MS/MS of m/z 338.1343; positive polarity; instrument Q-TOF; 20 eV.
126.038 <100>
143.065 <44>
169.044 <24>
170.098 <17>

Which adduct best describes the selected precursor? [M+H]+. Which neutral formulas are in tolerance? C16H20FN3O2S (+3.0 ppm), C18H21ClFNO2 (+7.5 ppm), C14H28NO2PS2 (-8.6 ppm); 58 CHNOPSFCl formulas within 10 ppm. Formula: C16H20FN3O2S. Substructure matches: urea; benzene ring; thiazole; aryl fluoride. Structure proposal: Cc1cnc(C(C)NC(=O)NC(C)COc2ccccc2F)s1.
